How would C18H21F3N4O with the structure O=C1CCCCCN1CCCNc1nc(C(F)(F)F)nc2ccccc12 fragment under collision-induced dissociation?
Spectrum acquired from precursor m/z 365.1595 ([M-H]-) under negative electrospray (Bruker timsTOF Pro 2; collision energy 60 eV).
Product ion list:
high (>30%): m/z 142.0412 [C8H4N3-] 212.0451 [C9H5F3N3-]
mid (5-30%): m/z 112.0771 [C6H10NO-] 210.0280 [C9H3F3N3-] 225.0615
low (<5%): m/z 82.0663 [C5H8N-] 211.0480 [C10H6F3N2-] 252.0739 [C12H9F3N3-] 269.1022 [C12H12F3N4-] 365.1586 [C18H20F3N4O-]
Collision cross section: 183.8
